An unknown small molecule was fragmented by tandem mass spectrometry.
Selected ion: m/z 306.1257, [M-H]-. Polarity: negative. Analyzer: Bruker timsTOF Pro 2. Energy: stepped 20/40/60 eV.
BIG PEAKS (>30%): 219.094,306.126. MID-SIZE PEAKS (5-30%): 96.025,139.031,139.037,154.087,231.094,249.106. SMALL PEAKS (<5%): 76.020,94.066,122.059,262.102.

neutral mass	307.1332
fragments	249.106 C13H14FN2O2-, 231.094 C13H12FN2O-, 219.094 C12H12FN2O-, 154.087 C8H12NO2-, 139.031 C6H4FN2O-
formula	C15H18FN3O3
groups	amide, pyridine, pyrrolidine, aryl fluoride
smiles	CNC(=O)C12CCOCC1CN(C(=O)c1ccc(F)cn1)C2
name	(3aR,7aR)-2-(5-fluoropyridine-2-carbonyl)-N-methyl-octahydropyrano[3,4-c]pyrrole-7a-carboxamide
